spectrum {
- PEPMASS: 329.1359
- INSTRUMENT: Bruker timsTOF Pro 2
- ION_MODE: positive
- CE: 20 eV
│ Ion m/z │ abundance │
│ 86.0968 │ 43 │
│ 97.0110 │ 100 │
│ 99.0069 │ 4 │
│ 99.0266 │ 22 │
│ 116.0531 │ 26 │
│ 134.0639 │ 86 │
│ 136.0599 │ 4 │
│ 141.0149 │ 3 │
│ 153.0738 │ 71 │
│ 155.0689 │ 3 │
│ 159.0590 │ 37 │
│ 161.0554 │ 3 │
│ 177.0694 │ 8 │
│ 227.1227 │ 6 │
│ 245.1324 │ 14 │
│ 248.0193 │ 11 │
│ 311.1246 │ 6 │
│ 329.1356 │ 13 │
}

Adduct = [M+H]+
Formula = C15H24N2O2S2
Groups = alcohol; urea; thioether; thiophene
Smiles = CC(C)CC(NC(=O)NCC1(O)CCSC1)c1cccs1
